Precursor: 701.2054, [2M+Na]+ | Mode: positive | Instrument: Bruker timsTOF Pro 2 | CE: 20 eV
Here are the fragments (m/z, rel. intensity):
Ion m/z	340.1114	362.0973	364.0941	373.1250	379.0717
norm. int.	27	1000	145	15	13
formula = C15H21N3O2S2
precursor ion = C30H42N6NaO4S4+
